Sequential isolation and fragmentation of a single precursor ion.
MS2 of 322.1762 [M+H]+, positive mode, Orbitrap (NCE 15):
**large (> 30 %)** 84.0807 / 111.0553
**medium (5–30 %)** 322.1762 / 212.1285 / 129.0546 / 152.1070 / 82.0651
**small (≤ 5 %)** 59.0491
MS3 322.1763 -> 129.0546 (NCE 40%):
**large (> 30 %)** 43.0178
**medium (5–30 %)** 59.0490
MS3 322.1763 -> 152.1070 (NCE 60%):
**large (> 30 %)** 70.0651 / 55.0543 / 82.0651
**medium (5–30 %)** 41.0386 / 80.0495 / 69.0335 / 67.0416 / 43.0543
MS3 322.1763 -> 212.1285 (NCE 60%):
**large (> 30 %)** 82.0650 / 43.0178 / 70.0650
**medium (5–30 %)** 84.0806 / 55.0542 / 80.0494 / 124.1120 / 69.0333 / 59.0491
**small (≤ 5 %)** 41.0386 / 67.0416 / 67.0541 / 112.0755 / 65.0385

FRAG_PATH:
C16H24N3O4+ -(C10H15N3O)-> C6H9O3+
C16H24N3O4+ -(C7H10N2O3)-> C9H14NO+
C16H24N3O4+ -(C5H6N2O)-> C11H18NO3+
{"formula": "C16H23N3O4", "smiles": "CC(=O)OC(C)(C)C(=O)N1CCC(Oc2ccnc(C)n2)CC1"}
